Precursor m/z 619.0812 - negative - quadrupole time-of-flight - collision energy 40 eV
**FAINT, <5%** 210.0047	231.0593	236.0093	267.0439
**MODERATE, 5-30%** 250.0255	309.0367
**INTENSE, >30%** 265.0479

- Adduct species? [2M-H]-
- Deduce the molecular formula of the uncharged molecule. C13H14N2O3S2
- Label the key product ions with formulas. 265.0479 C12H13N2OS2-
- SMILES: n1c(CNC(=O)c2cc(C)c(C)s2)sc(C)c1C(=O)O
